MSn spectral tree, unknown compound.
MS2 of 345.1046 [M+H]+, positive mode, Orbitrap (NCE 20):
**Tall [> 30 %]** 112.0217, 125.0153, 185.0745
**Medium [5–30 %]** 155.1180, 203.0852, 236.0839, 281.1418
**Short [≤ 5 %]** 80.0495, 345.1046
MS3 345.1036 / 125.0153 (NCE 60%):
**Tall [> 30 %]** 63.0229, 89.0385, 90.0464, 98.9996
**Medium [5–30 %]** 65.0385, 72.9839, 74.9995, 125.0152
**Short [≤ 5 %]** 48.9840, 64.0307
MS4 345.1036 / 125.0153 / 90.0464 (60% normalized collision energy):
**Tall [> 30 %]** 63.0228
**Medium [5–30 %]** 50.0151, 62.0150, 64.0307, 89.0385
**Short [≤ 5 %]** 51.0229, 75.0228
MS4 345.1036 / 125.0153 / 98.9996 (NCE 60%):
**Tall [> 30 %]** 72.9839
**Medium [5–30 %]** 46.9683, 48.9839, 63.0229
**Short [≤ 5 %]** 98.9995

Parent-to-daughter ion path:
C15H22ClN2O3S+, minus C8H16N2O3S gives C7H6Cl+, minus Cl gives C7H6+
C15H22ClN2O3S+, minus C8H16N2O3S gives C7H6Cl+, minus C2H2 gives C5H4Cl+
{"formula": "C15H21ClN2O3S", "smiles": "CN(C)C(=O)C1CCN(S(=O)(=O)Cc2ccc(Cl)cc2)CC1"}
